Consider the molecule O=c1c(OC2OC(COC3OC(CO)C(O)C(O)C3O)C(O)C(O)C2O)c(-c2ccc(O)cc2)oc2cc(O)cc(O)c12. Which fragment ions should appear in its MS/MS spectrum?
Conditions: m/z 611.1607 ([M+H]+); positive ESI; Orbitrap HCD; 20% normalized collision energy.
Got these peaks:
85.0279=0.09 "C4H5O2+",127.0385=0.04 "C6H7O3+"
145.0491=0.11 "C6H9O4+",163.0597=0.02 "C6H11O5+"
287.0550=1.00 "C15H11O6+"
